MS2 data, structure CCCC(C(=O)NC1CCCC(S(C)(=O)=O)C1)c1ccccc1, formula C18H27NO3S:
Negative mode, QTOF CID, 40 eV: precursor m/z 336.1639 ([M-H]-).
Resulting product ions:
63.9633 20 O2S-
78.9872 100 CH3O2S-
133.1015 14 C10H13-
258.0257 13
